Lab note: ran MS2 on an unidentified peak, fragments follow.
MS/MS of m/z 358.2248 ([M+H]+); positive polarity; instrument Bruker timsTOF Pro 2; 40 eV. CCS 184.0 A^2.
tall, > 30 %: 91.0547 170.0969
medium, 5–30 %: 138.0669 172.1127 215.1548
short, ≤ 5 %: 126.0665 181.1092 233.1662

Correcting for [M+H]+, the parent compound comes out at 358.2248 - 1.0073 = 357.2175 Da.
Q: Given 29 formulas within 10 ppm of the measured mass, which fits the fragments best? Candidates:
C10H29FN9O2P +2.6 ppm, 69%
C19H27N5O2 +2.9 ppm, 100%
C11H31N7O4S +4.8 ppm, 58%
C14H25F2N9 -7.2 ppm, 43%
C24H27N3 -8.3 ppm, 94%
C19H27N5O2 explains m/z 138.0669 as C6H8N3O+, a fragment for which C24H27N3 has no subformula.
The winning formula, C19H27N5O2, shows a +2.9 ppm deviation and RDBE 9.
Major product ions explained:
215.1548 C14H19N2+, loss of C5H9N3O2
172.1127 C12H14N+, loss of C7H14N4O2
170.0969 C12H12N+, loss of C7H16N4O2
138.0669 C6H8N3O+, loss of C13H20N2O
91.0547 C7H7+, loss of C12H21N5O2; benzyl/tropylium
Product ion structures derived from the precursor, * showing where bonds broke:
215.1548 *CN(C)CC1(*)CCN(Cc2ccccc2)C1
172.1127 *CC1(*)CCN(Cc2ccccc2)C1
170.0969 *CC1(*)CCN(Cc2ccccc2)C1
138.0669 *Cc1nnc2n1CCOC2
Identified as 1-benzyl-3-{[methyl({5H,6H,8H-[1,2,4]triazolo[3,4-c][1,4]oxazin-3-yl}methyl)amino]methyl}pyrrolidin-3-ol (C19H27N5O2); SMILES: CN(Cc1nnc2n1CCOC2)CC1(O)CCN(Cc2ccccc2)C1
